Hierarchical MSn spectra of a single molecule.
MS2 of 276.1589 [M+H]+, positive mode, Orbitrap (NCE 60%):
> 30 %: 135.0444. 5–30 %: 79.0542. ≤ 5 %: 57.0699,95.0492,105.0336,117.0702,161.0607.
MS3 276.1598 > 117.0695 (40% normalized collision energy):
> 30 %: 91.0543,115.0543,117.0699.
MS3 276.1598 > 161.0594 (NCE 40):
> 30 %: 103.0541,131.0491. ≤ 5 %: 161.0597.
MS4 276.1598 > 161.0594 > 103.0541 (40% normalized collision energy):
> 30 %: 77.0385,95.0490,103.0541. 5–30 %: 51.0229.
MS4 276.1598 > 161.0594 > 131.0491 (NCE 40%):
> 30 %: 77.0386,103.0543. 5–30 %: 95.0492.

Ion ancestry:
C16H22NO3+ -(C7H13NO3)-> C9H9+
C16H22NO3+ -(C6H13NO)-> C10H9O2+ -(C2H2O2)-> C8H7+
C16H22NO3+ -(C6H13NO)-> C10H9O2+ -(CH2O)-> C9H7O+
Anyone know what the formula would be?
C16H21NO3
Can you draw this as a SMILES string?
CC(C)CNC(=O)C=CCCc1ccc2c(c1)OCO2
Putative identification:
4,5-Dihydropiperlonguminine
What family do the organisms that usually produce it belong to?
Piperaceae
